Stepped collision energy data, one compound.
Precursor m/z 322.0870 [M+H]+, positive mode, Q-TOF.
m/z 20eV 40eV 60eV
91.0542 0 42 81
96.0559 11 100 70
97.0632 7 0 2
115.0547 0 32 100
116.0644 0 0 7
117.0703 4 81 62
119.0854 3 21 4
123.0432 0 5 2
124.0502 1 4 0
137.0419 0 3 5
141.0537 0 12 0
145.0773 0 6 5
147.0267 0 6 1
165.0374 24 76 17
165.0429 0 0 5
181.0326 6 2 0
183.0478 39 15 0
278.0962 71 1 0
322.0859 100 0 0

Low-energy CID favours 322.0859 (C14H16N3O4S+), whereas high-energy CID favours 115.0547 (C9H7+).
FRAGMENTS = 278.0962 C13H16N3O2S+, 183.0478 C9H11O2S+, 165.0374 C9H9OS+, 119.0854 C9H11+, 117.0703 C9H9+, 115.0547 C9H7+, 96.0559 C4H6N3+, 91.0542 C7H7+
FORMULA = C14H15N3O4S
SMILES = c1cc2c(cc1S(=O)(=O)Nc1cnn(C)c1C(=O)O)CCC2
